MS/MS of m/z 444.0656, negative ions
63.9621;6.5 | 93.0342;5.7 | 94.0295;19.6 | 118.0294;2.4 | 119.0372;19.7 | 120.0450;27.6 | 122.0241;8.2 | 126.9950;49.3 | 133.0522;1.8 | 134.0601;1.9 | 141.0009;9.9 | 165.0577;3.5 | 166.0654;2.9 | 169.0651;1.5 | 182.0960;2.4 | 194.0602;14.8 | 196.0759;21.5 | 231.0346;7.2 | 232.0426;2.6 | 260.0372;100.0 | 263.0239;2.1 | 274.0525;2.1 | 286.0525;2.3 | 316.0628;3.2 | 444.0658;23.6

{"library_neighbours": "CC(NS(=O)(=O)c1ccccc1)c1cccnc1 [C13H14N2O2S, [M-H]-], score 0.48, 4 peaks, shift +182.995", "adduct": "[M-H]-", "neutral_mass": "445.0751", "candidate_formulas": "C18H13ClF5N5O (0.0 ppm), C15H17ClFN7O4S (-1.5 ppm), C18H18F3N3O3S2 (-2.9 ppm), C22H20ClNO5S (-4.9 ppm); 159 CHNOPSFCl formulas within 5 ppm", "formula": "C22H20ClNO5S", "groups": "aniline nitrogen, sulfonamide, benzene ring, aryl chloride", "smiles": "O=S(=O)(Nc1cccc(C2OCC(COc3ccc(Cl)cc3)O2)c1)c1ccccc1", "instrument": "Orbitrap ID-X, MSn scans merged into one pseudo-MS2", "collision_energy": "NCE 20/40/45/60 merged"}
